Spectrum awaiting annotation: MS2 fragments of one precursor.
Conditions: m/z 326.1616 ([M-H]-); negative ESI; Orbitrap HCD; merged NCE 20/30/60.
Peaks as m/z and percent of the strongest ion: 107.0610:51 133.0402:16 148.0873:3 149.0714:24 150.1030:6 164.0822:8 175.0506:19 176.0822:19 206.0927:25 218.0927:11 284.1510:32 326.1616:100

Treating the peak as [M-H]- leaves a neutral of 326.1616 + 1.0073 = 327.1689 Da.
For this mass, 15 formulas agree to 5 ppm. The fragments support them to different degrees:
C12H22ClN9 +0.6 ppm, 43%
C17H21N5O2 -2.0 ppm, 100%
C12H21F4N5O +2.0 ppm, 42%
C9H23ClFN9O -2.9 ppm, 41%
The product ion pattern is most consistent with C17H21N5O2 (mass error -2.0 ppm, RDBE 10).
Can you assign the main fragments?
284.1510 C15H18N5O-, loss of ketene (C2H2O)
218.0927 C11H12N3O2-, loss of C6H8N2
206.0927 C10H12N3O2-, loss of C7H8N2
176.0822 C9H10N3O-, loss of C8H10N2O
175.0506 C9H7N2O2-, loss of C8H13N3
164.0822 C8H10N3O-, loss of C9H10N2O
149.0714 C8H9N2O-, loss of C9H11N3O
133.0402 C7H5N2O-, loss of C10H15N3O
107.0610 C6H7N2-, loss of C11H13N3O2
Structural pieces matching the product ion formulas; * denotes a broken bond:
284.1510 *Nc1cccc(NC(=O)CN2Cc3cn[nH]c3C(C)C2)c1
206.0927 *N(*)CC(=O)Nc1cccc(NC(C)=O)c1
176.0822 *C(=O)CN1Cc2cn[nH]c2C(C)C1
175.0506 *C(=O)Nc1cccc(NC(C)=O)c1
With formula C17H21N5O2, the structure that explains the spectrum is CC(=O)Nc1cccc(NC(=O)CN2Cc3cn[nH]c3C(C)C2)c1.
